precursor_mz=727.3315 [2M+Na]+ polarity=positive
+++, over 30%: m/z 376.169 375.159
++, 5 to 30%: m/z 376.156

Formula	C20H21FN4O
Instrument	Bruker timsTOF Pro 2
Collision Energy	40 eV
Ccs	276.2
